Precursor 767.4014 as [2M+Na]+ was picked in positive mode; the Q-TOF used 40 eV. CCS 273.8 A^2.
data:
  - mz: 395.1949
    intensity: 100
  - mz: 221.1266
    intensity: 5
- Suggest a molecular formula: C21H28N2O4
- Structure, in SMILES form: O=C(c1cc2c(cc1O)CCCC2)N1CCCC(C(=O)N2CCOCC2)C1
